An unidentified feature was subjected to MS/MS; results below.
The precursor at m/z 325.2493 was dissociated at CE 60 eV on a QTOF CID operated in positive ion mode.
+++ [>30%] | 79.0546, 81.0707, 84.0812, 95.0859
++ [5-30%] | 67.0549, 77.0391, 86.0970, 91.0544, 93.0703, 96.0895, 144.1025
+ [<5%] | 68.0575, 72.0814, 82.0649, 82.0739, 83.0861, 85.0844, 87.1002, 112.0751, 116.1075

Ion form [M+H]+; neutral M computed as 325.2493 - 1.0073 = 324.2420.
Filtering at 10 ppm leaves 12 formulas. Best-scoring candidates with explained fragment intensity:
C11H32N8OS +0.1 ppm, 27%
C18H32N2O3 +2.3 ppm, 96%
C16H29FN6 -5.4 ppm, 92%
C12H33N6O2P +5.4 ppm, 27%
C11H29FN8O2 +7.0 ppm, 27%
Only C18H32N2O3 explains m/z 144.1025, assigning it to C7H14NO2+; C16H29FN6 does not.
With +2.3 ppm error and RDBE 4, C18H32N2O3 fits the fragments better than the alternatives.
The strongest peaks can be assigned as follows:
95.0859 C7H11+, loss of C11H22N2O3
93.0703 C7H9+, loss of C11H24N2O3
84.0812 C5H10N+, loss of C13H23NO3
81.0707 C6H9+, loss of C12H24N2O3
79.0546 C6H7+, loss of C12H26N2O3
Here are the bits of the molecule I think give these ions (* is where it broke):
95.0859 *C(*)C1CCCCC1
93.0703 *C(*)C1CCCCC1
81.0707 *C1CCCCC1
Match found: C18H32N2O3 / COCC(=O)NC(C(=O)NCC1CC1C1CCCCC1)C(C)C
